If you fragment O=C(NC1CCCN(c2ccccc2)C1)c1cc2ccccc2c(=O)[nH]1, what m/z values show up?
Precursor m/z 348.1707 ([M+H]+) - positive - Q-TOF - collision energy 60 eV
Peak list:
strong (>30%): 77.039 [C6H5+] 104.050 [C7H6N+] 106.066 [C7H8N+] 118.066 [C8H8N+] 130.066 [C9H8N+] 132.082 [C9H10N+] 144.045 [C9H6NO+] 158.097 [C11H12N+] 160.113 [C11H14N+]
medium (5-30%): 89.039 [C7H5+] 91.055 [C7H7+] 117.034 117.058 [C8H7N+] 143.074 [C10H9N+] 144.082 [C10H10N+] 145.088 [C10H11N+]
weak (<5%): 153.045 [C10H5N2+] 156.082 [C11H10N+] 162.056 171.056 [C10H7N2O+]
Collision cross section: 193.0
